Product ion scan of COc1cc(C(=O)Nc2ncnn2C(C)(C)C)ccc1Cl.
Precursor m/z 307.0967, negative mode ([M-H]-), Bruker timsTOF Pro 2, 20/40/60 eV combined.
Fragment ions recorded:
(307.098,100%) C14H16ClN4O2-|(251.035,38%) C10H8ClN4O2-|(109.016,21%) C3HN4O-|(235.003,16%) C9H4ClN4O2-|(236.011,11%) C9H5ClN4O2-|(193.989,11%)|(125.988,8%)|(209.013,6%)|(172.039,5%)|(292.073,2%) C13H13ClN4O2-
